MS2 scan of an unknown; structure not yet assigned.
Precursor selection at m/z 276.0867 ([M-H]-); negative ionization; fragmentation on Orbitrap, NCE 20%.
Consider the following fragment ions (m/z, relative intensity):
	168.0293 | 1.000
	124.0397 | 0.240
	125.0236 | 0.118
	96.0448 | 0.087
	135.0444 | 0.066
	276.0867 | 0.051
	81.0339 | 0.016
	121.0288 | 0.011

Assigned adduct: [M-H]-. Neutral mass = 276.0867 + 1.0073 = 277.0940 Da.
There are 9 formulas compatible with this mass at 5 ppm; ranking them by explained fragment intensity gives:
C8H16N5O4P -0.1 ppm, 100%
C12H17F2NO2S -3.0 ppm, 100%
C14H15NO5 -3.8 ppm, 100%
C6H17ClFN5O4 -4.8 ppm, 70%
Tie-break: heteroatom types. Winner C14H15NO5 (-3.8 ppm, RDBE 8); runner-up C8H16N5O4P needs more element kinds.
Annotated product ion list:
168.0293 C7H6NO4-, loss of C7H8O
135.0444 C8H7O2-, loss of C6H7NO3
125.0236 C6H5O3-, loss of C8H9NO2
124.0397 C6H6NO2-, loss of C8H8O3
96.0448 C5H6NO-, loss of C9H8O4
Which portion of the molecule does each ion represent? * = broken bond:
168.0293 *C(=O)N1CC(=O)CCC1C(=O)O
135.0444 *C(=O)OCc1ccccc1
125.0236 *CC(=O)CCC(*)C(=O)O
96.0448 *C1CCC(=O)CN1*
These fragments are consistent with 1-((Benzyloxy)carbonyl)-5-oxopiperidine-2-carboxylic acid, C14H15NO5 (O=C1CCC(C(=O)O)N(C(=O)OCc2ccccc2)C1).
